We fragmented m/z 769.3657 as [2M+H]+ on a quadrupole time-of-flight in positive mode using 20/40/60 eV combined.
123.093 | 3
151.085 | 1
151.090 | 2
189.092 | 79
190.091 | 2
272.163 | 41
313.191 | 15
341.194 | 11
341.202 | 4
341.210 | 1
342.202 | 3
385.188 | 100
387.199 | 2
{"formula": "C20H24N4O4", "rdbe": "11", "smiles": "O=C(O)c1cn(C2CCCN(C(=O)c3ccc(C4CCOCC4)cc3)C2)nn1"}
